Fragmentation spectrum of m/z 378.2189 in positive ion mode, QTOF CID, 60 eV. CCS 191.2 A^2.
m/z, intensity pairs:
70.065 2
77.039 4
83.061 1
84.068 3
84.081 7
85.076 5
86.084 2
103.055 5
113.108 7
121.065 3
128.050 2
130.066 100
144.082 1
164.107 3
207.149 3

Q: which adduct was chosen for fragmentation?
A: [M+H]+
Q: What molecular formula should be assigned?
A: C23H27N3O2
Q: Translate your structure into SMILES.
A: O=C(CCc1c[nH]c2ccccc12)N1CCN(CCOc2ccccc2)CC1
